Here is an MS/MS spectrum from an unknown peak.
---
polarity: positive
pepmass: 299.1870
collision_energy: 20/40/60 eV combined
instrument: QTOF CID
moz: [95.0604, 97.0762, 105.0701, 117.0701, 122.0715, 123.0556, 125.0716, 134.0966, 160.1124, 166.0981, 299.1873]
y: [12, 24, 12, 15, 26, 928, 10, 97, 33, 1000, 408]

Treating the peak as [M+H]+ leaves a neutral of 299.1870 - 1.0073 = 298.1797 Da.
Exam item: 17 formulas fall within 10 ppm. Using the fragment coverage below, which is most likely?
C17H22N4O +1.2 ppm, 100%
C14H23FN4O2 -2.6 ppm, 100%
C15H27N2O2P -4.3 ppm, 52%
Tie-break: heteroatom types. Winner C17H22N4O (+1.2 ppm, RDBE 9); runner-up C14H23FN4O2 needs more element kinds.
Explained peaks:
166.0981 C8H12N3O+, loss of C9H11N
160.1124 C11H14N+, loss of C6H9N3O
134.0966 C9H12N+, loss of C8H11N3O
123.0556 C6H7N2O+, loss of C11H16N2
Formula C17H22N4O - structure Cc1cc(C(=O)NCCN2CCc3ccccc3C2)n(C)n1.
